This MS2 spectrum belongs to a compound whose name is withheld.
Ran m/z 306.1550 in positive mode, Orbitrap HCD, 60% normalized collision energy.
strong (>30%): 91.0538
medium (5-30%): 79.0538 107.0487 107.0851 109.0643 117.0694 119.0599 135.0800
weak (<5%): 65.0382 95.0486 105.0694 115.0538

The [M+H]+ assignment implies a neutral mass of 306.1550 - 1.0073 = 305.1477 Da.
Candidate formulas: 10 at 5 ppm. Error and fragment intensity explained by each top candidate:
C9H20ClN9O -0.7 ppm, 91%
C14H19N5O3 -3.5 ppm, 100%
C12H18F3N5O +4.5 ppm, 98%
The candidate C14H19N5O3 wins on explained fragment intensity; error -3.5 ppm, RDBE 8.
Subformula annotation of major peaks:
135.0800 C9H11O+, loss of C5H9N5O2
117.0694 C9H9+, loss of C5H11N5O3
115.0538 C9H7+, loss of C5H13N5O3
109.0643 C7H9O+, loss of C7H11N5O2
107.0851 C8H11+, loss of C6H9N5O3
107.0487 C7H7O+, loss of C7H13N5O2
105.0694 C8H9+, loss of C6H11N5O3
91.0538 C7H7+, loss of C7H13N5O3; benzyl/tropylium
79.0538 C6H7+, loss of C8H13N5O3
Substructure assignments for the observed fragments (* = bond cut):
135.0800 *Cc1ccccc1OCC
91.0538 *Cc1ccccc1*
79.0538 *c1ccccc1*
Record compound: 4-amino-N-{2-[(2-ethoxybenzyl)amino]ethyl}-1,2,5-oxadiazole-3-carboxamide [C14H19N5O3] CCOc1ccccc1CNCCNC(=O)c1nonc1N
